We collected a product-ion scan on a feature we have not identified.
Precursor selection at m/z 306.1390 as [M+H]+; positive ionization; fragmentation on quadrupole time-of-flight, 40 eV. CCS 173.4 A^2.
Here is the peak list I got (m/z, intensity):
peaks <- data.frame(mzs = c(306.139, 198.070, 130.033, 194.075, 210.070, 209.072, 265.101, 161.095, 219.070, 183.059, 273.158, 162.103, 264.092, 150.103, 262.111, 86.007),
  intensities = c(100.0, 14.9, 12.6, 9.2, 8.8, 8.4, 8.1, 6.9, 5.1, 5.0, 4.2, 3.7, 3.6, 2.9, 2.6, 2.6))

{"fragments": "265.101 C11H15N5OS+; 264.092 C11H14N5OS+; 219.070 C10H11N4S+; 183.059 C8H11N2OS+", "neutral_losses": "C4H9NO (morpholine) to 219.070", "formula": "C14H19N5OS", "rdbe": "8", "groups": "aniline nitrogen; morpholine; thiazole", "smiles": "Cc1nc(N2CCOCC2)sc1-c1nnc2n1CCCC2"}
